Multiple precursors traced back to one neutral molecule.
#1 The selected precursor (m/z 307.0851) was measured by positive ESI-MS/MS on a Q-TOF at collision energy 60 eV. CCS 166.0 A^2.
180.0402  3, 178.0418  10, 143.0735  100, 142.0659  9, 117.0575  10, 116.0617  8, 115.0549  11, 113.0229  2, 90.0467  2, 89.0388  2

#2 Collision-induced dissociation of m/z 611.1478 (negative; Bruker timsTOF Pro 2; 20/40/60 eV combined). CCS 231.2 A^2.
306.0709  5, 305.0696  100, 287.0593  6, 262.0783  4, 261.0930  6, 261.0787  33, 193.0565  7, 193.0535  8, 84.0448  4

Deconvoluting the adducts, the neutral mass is 306.0778 from 307.0851 as [M+H]+, 306.0775 from 611.1478 as [2M-H]-.
{"formula": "C15H15ClN2O3", "fragments": "from the [2M-H]- precursor, 305.0696 C15H14ClN2O3-, 287.0593 C15H12ClN2O2-, 193.0535 C10H10ClN2-, 84.0448 C4H6NO-", "smiles": "O=C(O)C1CC1C(=O)NCCc1c[nH]c2ccc(Cl)cc12"}
